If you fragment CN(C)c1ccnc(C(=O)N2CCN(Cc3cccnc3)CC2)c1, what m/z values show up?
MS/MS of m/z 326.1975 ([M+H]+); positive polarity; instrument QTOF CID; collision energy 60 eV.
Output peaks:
121.076:999 92.050:304 106.053:258 148.087:186 94.065:168 79.042:126 192.113:79 80.049:74 81.057:69 95.061:61 105.045:59 65.039:43 104.050:41 119.061:34 136.100:30 188.118:29
